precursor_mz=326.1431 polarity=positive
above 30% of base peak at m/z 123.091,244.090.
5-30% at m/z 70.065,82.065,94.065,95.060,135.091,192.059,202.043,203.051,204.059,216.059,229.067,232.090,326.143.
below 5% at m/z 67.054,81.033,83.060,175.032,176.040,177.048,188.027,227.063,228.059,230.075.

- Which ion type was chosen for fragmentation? [M+H]+
- Possible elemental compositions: C9H20F5N5S (-0.4 ppm), C17H19N5S (-0.9 ppm), C13H22ClF2N3O2 (-3.2 ppm); 19 CHNOPSFCl formulas within 5 ppm
- Formula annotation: C17H19N5S
- Assign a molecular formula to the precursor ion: C17H20N5S+
- Determine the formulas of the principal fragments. 244.090 C13H14N3S+, 216.059 C11H10N3S+, 204.059 C10H10N3S+, 202.043 C10H8N3S+, 135.091 C8H11N2+, 123.091 C7H11N2+, 95.060 C5H7N2+, 94.065 C6H8N+
- Assigned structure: Cc1nccn1CC1CN(c2ncnc3sc4c(c23)CCC4)C1
- Instrument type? Orbitrap ID-X
- Which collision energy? NCE 45
